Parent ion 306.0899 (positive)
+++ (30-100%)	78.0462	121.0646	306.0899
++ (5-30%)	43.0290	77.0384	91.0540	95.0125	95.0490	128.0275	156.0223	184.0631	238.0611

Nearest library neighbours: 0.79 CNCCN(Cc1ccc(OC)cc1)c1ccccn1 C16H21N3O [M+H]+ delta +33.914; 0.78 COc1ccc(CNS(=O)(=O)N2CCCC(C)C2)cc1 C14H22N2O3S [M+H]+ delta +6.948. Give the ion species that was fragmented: [M+H]+. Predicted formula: C14H15N3O3S. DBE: 9. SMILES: c1cc(Cc2n[nH]c(SCC(C)=O)nc2=O)ccc1OC. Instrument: Orbitrap ID-X, MSn scans merged into one pseudo-MS2. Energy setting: stepped or merged NCE 20/40/45/60.
